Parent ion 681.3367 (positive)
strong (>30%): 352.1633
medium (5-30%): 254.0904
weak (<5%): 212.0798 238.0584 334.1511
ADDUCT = [2M+Na]+
FORMULA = C18H23N3O3
FRAGMENTS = 352.1633 C18H23N3NaO3+, 254.0904 C12H13N3NaO2+, 238.0584 C11H9N3NaO2+
SMILES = Cc1c[nH]c(=O)n1-c1cccc(NC(=O)CC2(O)CCCCC2)c1
NAME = 2-(1-hydroxycyclohexyl)-N-[3-(5-methyl-2-oxo-2,3-dihydro-1H-imidazol-1-yl)phenyl]acetamide
INSTRUMENT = Bruker timsTOF Pro 2
COLLISION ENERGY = 20/40/60 eV combined
CCS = 260.1
